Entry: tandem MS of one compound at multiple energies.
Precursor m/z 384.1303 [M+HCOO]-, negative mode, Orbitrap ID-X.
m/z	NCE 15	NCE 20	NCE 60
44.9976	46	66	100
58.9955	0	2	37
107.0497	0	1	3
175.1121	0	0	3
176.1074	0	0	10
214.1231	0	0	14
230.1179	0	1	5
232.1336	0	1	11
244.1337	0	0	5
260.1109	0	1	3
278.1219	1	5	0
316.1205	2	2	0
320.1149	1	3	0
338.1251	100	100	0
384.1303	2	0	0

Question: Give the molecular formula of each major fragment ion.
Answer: 338.1251 C17H24NO2S2-; 232.1336 C14H18NO2-; 214.1231 C14H16NO-; 176.1074 C11H14NO-; 58.9955 C2H3S-
Question: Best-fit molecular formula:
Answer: C17H25NO2S2
Question: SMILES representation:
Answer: CC(C)(C)c1ccc(C(=O)NCC2(O)CSCCSC2)cc1
